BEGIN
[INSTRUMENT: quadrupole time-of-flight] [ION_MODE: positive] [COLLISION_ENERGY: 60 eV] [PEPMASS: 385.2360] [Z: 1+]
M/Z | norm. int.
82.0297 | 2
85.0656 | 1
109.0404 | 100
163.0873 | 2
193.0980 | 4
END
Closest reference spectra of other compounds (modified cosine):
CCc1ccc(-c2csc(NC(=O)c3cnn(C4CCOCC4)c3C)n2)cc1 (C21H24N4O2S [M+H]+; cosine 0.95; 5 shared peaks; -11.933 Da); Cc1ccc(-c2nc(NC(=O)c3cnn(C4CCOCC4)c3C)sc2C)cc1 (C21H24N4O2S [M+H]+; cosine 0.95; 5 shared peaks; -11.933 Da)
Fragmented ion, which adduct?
[M+H]+
Candidate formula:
C20H28N6O2
Present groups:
amide; pyrazole
SMILES:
Cc1ccc(N2CCCN(C(=O)c3cnn(C4CCOCC4)c3C)CC2)nn1
